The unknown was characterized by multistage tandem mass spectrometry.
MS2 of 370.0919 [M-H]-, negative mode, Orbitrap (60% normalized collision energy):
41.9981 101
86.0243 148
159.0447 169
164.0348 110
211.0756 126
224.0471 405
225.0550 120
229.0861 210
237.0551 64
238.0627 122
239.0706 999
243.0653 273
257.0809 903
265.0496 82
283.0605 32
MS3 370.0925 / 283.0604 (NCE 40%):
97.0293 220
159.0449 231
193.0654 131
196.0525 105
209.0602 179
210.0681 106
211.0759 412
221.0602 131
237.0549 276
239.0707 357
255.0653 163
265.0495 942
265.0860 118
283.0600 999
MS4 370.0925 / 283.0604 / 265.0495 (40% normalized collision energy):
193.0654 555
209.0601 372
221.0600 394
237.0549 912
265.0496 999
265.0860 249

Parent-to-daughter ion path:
C19H16NO7-, minus C3H5NO2 gives C16H11O5-, minus H2O gives C16H9O4-
formula: C19H17NO7
class: Phenylpropanoids and polyketides > Tetracyclines
smiles: NC(=O)C1=C(O)C2(O)C(=O)C3=C(O)c4c(O)cccc4CC3CC2CC1=O
name: Incyclinide
